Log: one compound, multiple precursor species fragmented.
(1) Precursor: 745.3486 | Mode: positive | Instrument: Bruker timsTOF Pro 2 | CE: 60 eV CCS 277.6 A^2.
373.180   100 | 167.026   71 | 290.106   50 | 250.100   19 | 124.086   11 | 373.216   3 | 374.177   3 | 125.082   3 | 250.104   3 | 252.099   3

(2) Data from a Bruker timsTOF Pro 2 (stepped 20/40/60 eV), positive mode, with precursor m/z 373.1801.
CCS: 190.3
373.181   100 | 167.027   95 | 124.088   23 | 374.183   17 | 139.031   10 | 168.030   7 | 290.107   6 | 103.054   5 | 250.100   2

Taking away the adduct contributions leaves 372.1707 from 745.3486 as [2M+H]+; 372.1728 from 373.1801 as [M+H]+.
Best-fit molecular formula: C20H25ClN4O
Annotated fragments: from the [M+H]+ precursor, 167.027 C9H8ClO+, 139.031 C8H8Cl+, 124.088 C6H10N3+, 103.054 C8H7+
Resolved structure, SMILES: Cc1cc(Cl)c(C(=O)N2CCCCC2c2nnc3n2CCCC3)cc1C
Putative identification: 1-(2-chloro-4,5-dimethylbenzoyl)-2-{5H,6H,7H,8H-[1,2,4]triazolo[4,3-a]pyridin-3-yl}piperidine
